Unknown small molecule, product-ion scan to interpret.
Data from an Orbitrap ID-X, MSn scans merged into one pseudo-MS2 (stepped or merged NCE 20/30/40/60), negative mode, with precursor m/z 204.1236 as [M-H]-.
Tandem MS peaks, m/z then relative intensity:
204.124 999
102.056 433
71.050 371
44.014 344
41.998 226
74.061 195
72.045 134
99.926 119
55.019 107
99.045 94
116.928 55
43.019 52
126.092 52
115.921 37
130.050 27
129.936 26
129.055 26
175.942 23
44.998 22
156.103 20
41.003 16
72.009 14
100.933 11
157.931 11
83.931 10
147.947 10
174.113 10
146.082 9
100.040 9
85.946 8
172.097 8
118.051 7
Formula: C9H19NO4
Smiles: CC(C)(CO)C(O)C(=O)NCCCO
